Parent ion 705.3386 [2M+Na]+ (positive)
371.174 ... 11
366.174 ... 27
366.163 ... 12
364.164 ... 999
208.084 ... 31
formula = C19H23N3O3
smiles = CC(C)CN1CC(C(=O)NCc2ncc(-c3ccccc3)o2)CC1=O
instrument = Bruker timsTOF Pro 2
collision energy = stepped 20/40/60 eV
ccs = 266.5
